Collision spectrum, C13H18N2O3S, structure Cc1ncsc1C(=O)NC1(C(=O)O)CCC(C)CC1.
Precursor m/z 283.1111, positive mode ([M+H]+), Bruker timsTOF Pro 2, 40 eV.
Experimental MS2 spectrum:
73.0123	9
95.0864	13
98.0070	8
100.0224	100
112.1129	49
126.0015	55
143.0283	35
237.1065	87
